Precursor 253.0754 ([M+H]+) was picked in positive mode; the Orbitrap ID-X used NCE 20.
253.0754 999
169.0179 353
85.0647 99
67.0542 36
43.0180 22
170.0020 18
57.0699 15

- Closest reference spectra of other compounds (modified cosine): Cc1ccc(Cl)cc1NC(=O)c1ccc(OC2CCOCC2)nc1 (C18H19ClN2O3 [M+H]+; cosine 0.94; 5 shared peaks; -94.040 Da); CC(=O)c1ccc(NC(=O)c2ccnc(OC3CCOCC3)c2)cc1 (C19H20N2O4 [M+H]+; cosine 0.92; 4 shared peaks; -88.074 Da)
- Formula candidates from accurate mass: C10H12N4O2S (+0.1 ppm), C10H9F5N2 (-1.8 ppm), C7H10F2N4O4 (+4.4 ppm), C7H13FN4O3S (-4.4 ppm); 10 CHNOPSFCl formulas within 5 ppm
- Elemental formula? C10H12N4O2S
- Detected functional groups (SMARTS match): imidazole; pyrimidine
- Top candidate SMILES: O=c1[nH]c(=S)n(CC2CCCO2)c2nc[nH]c12
